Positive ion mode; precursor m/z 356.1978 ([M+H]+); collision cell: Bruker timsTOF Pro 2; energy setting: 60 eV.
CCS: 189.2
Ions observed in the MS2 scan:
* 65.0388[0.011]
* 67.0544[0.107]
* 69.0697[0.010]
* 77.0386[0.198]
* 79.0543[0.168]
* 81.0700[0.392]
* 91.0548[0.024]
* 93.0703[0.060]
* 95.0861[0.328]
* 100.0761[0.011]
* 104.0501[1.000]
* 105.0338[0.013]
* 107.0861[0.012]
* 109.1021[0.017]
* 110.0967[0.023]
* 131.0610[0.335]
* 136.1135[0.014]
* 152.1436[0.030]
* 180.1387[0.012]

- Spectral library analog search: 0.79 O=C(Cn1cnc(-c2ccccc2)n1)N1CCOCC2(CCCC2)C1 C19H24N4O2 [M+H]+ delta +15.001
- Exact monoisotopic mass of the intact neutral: 355.1896
- So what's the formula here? C20H25N3O3
- Neutral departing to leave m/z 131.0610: C12H19NO3
- Hallmark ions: 77.0386 = phenyl
- Any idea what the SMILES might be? CC1CCN(C(=O)COc2nnc(-c3ccccc3)o2)C2CCCCC12
